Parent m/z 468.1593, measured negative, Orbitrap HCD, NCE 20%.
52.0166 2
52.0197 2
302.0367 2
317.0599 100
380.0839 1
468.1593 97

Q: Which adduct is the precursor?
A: [M-H]-
Q: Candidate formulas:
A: C19H25ClF5N5O (-0.4 ppm), C24H33ClFNOS2 (-2.2 ppm), C24H25ClFN5O2 (-3.2 ppm); 133 CHNOPSFCl formulas within 5 ppm
Q: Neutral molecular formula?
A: C24H25ClFN5O2
Q: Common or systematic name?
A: Dacomitinib
Q: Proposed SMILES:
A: COc1cc2ncnc(Nc3ccc(F)c(Cl)c3)c2cc1NC(=O)C=CCN1CCCCC1
